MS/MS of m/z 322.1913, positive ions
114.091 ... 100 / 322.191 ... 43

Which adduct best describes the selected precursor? [M+H]+. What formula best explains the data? C20H23N3O. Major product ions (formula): 114.091 C6H12NO+. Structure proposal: c1ccc(Cc2nc3ccccc3n2CCN2CCOCC2)cc1. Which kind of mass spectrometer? Orbitrap ID-X. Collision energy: 20% (normalized).
